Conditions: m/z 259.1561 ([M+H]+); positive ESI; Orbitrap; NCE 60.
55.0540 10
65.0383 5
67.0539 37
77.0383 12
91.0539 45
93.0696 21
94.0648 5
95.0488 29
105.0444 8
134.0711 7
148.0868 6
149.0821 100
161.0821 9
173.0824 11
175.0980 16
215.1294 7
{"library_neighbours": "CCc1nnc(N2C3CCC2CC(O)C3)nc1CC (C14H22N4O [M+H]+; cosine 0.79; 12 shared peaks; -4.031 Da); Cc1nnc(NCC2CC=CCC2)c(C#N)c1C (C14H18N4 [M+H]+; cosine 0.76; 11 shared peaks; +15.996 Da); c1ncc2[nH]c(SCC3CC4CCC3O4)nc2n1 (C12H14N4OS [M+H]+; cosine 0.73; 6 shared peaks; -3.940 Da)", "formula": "C14H18N4O", "fragments": "149.0821 C7H9N4+; 95.0488 C6H7O+; 93.0696 C7H9+; 91.0539 C7H7+; 67.0539 C5H7+", "groups": "alcohol, nitrile, piperidine, pyrrolidine", "smiles": "Cc1nnc(N2C3CCC2CC(O)C3)c(C#N)c1C"}
